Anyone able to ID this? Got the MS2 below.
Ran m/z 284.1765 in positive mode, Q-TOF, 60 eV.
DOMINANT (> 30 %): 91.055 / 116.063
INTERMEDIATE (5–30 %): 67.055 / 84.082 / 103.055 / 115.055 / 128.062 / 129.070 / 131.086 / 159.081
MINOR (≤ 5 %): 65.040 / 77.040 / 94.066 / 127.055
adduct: [M+H]+
fragments: 131.086 C10H11+, 116.063 C9H8+, 115.055 C9H7+, 91.055 C7H7+, 84.082 C5H10N+
formula: C17H21N3O
rdbe: 9
smiles: NC1(c2noc(-c3ccc4c(c3)CCCC4)n2)CCCC1
